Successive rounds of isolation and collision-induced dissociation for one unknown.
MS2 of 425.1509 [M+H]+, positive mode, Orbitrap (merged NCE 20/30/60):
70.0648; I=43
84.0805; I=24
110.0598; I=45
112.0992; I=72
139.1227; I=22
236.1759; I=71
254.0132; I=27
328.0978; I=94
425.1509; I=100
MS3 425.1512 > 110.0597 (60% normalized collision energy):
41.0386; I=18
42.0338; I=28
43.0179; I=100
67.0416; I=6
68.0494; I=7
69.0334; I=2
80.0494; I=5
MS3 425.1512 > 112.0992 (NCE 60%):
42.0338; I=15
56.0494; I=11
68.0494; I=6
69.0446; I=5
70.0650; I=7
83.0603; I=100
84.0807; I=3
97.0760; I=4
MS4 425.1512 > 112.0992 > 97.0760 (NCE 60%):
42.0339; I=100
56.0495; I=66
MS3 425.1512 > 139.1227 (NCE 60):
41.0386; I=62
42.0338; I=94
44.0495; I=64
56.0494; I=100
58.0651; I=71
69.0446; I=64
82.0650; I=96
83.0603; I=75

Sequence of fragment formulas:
C20H27Cl2N4O2+ -(C14H19Cl2N3O)-> C6H8NO+
C20H27Cl2N4O2+ -(C14H15Cl2N2O2)-> C6H12N2+ -(CH3)-> C5H9N2+
C20H27Cl2N4O2+ -(C12H12Cl2N2O2)-> C8H15N2+
Q: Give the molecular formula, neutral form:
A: C20H26Cl2N4O2
Q: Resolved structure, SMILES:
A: Cc1nc(CN2CCCN(C(C)C(=O)Nc3cccc(Cl)c3Cl)CC2)oc1C
